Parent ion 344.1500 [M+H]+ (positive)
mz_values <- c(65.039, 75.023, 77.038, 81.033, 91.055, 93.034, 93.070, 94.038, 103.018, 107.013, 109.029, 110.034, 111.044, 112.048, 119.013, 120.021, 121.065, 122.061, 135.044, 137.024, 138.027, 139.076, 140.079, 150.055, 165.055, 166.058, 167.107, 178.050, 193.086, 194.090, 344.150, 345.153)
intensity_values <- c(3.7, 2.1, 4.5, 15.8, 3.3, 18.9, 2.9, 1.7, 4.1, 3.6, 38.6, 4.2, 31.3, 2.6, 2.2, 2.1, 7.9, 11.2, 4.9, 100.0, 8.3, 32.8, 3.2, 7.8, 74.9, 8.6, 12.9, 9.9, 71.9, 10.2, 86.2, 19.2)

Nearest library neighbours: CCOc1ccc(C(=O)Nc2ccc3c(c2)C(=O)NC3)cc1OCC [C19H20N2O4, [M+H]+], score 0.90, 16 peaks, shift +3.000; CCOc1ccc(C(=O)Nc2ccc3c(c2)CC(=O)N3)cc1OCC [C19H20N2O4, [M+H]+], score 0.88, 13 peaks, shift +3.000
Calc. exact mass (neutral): 343.1420
Molecular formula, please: C19H21NO5
Peak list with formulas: 193.086 C11H13O3+, 178.050 C9H8NO3+, 167.107 C10H15O2+, 165.055 C9H9O3+, 139.076 C8H11O2+, 122.061 C7H8NO+, 121.065 C8H9O+, 93.034 C6H5O+
Canonical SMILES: CCOc1ccc(C(=O)Nc2ccc(C(=O)OC)cc2)cc1OCC
Instrument: Bruker timsTOF Pro 2
CE: 20/40/60 eV combined
Collision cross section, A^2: 191.9
